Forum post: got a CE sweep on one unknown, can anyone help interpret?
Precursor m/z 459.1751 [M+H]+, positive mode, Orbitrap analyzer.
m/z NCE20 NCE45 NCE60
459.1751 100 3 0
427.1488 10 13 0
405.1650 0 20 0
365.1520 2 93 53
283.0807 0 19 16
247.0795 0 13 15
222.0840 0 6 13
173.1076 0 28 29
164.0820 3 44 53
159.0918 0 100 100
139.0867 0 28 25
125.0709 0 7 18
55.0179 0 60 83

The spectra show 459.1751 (C22H22F3N6O2+) as the strongest signal at low energy, with 159.0918 (C10H11N2+) taking its place at high energy.
1. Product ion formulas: 427.1488 C21H18F3N6O+; 405.1650 C19H20F3N6O+; 365.1520 C19H18FN6O+; 283.0807 C12H10F3N4O+; 247.0795 C12H9F2N4+; 159.0918 C10H11N2+; 139.0867 C7H11N2O+; 125.0709 C6H9N2O+
2. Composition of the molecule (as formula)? C22H21F3N6O2
3. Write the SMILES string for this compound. C=CC(=O)Nc1cc(C)ccc1Nc1nc(Nc2cc(OC)ncc2C)ncc1C(F)(F)F
